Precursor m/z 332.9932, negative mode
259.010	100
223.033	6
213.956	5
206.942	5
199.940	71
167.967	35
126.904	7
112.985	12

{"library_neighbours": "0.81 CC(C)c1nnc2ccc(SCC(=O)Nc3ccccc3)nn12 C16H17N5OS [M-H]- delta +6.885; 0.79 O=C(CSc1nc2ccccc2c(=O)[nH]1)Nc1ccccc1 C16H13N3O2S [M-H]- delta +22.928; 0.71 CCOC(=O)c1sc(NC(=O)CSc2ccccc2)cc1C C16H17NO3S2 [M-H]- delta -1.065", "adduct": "[M-H]-", "neutral_mass": "334.0001", "formula": "C15H11ClN2OS2", "smiles": "O=C(CSc1nc2cc(Cl)ccc2s1)Nc1ccccc1", "name": "2-[(5-chloro-1,3-benzothiazol-2-yl)sulfanyl]-N-phenylacetamide", "instrument": "Orbitrap ID-X", "collision_energy": "stepped or merged NCE 20/30/60"}
